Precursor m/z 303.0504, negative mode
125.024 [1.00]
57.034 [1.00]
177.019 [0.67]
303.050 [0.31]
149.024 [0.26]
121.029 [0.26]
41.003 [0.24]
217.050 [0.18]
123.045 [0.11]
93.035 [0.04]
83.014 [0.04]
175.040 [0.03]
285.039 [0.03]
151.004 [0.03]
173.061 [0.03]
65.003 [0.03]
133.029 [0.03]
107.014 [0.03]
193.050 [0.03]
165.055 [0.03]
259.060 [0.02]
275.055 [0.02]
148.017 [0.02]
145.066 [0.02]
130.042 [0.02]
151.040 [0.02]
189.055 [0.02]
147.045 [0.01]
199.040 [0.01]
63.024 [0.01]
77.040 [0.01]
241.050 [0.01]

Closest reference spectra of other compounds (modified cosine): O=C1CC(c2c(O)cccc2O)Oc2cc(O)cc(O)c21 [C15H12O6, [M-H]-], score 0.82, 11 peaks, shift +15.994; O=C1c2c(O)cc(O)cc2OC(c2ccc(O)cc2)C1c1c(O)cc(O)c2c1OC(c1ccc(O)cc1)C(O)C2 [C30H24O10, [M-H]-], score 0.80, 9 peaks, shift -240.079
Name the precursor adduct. [M-H]-
Elemental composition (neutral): C15H12O7
Looking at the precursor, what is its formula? C15H11O7-
Identify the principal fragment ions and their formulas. 177.019 C9H5O4-, 149.024 C8H5O3-, 125.024 C6H5O3-, 121.029 C7H5O2-, 41.003 C2HO-
From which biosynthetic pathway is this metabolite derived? Shikimates and Phenylpropanoids / Flavonoids
Annotated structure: O=C1c2c(O)cc(O)cc2OC(c2c(O)cccc2O)C1O
Natural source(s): Scutellaria baicalensis, Scutellaria rehderiana, Scutellaria amoena
MS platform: Orbitrap ID-X, MSn scans merged into one pseudo-MS2
Collision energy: NCE 20/30/40/60 merged
